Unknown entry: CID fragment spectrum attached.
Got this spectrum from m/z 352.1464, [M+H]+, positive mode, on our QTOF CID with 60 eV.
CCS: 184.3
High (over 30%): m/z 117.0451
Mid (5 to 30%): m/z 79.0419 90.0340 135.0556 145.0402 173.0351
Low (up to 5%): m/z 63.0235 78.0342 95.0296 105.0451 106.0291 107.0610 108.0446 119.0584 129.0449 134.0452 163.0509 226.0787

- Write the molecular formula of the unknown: C20H18FN3O2
- Which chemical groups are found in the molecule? amide, benzene ring, pyridine, aryl fluoride
- Assigned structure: c1(N(C(=O)c2coc(-c3cccnc3)n2)C2CCCC2)ccc(F)cc1
